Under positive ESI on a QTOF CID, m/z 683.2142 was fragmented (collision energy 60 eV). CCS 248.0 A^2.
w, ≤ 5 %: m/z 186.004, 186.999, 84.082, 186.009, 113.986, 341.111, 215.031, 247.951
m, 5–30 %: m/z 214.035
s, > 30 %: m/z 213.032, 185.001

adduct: [2M+H]+
neutral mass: 341.1030
formula: C16H20ClNO5
fragments: 213.032 C10H10ClO3+, 185.001 C8H6ClO3+
rdbe: 7
smiles: CCOc1c(Cl)cc(C(=O)N2CCCCC2C(=O)O)cc1OC
